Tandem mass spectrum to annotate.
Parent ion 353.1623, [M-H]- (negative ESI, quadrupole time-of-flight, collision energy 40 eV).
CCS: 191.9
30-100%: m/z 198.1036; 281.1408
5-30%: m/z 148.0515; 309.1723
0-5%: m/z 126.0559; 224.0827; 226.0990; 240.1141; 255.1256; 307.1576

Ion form [M-H]-; neutral M computed as 353.1623 + 1.0073 = 354.1696.
54 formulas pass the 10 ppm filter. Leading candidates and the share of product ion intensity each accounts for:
C19H22N4O3 +1.1 ppm, 100%
C17H27N2O4P -3.6 ppm, 100%
C18H27ClN2O3 -4.1 ppm, 100%
Equal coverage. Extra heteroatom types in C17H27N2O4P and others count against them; C19H22N4O3 stands (+1.1 ppm, RDBE 11).
Interpretation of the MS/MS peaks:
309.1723 C18H21N4O-, loss of carbon dioxide (CO2)
281.1408 C16H17N4O-, loss of C3H4O2
198.1036 C12H12N3-, loss of C7H9NO3
148.0515 C7H6N3O-, loss of C12H15NO2
126.0559 C6H8NO2-, loss of C13H13N3O
Here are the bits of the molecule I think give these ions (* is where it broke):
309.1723 *C1CCCN1CC(=O)Nc1cc(C2CC2)nn1-c1ccccc1
281.1408 *CCN(*)CC(=O)Nc1cc(C2CC2)nn1-c1ccccc1
198.1036 *Nc1cc(C2CC2)nn1-c1ccccc1
148.0515 *C(=O)Nc1cc(C2CC2)nn1*
Formula C19H22N4O3 - structure C1CC1c1cc(NC(=O)CN2CCCC2C(=O)O)n(-c2ccccc2)n1.
A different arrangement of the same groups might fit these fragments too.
